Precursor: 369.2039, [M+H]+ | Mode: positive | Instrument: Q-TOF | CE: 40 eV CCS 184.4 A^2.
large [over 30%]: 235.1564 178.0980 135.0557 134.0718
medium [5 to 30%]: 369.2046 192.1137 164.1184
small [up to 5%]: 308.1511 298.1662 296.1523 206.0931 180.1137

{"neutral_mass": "368.1961", "precursor_ion": "C19H25N6O2+", "fragments": "296.1523 C16H18N5O+, 235.1564 C12H19N4O+, 206.0931 C10H12N3O2+, 192.1137 C10H14N3O+, 178.0980 C9H12N3O+, 164.1184 C9H14N3+, 135.0557 C7H7N2O+, 134.0718 C7H8N3+", "formula": "C19H24N6O2", "rdbe": "11", "groups": "amide, aniline nitrogen, morpholine, pyrrolidine, pyrazole, pyrimidine", "smiles": "c1cc(C2CN(C(=O)c3n[nH]c4c3CCC4)CCO2)nc(N2CCCC2)n1"}
